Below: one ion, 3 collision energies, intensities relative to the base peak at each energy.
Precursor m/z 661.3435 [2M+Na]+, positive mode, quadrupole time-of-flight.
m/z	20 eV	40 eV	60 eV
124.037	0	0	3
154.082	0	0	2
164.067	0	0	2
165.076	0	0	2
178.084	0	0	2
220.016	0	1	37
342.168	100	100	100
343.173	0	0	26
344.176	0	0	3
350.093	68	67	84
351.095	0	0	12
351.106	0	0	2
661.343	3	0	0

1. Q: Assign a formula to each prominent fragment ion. 342.168 C18H25NNaO4+
2. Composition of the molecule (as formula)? C18H25NO4
3. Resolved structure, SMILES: COC1CC(CO)N(C(=O)COc2ccc3c(c2)CCCC3)C1
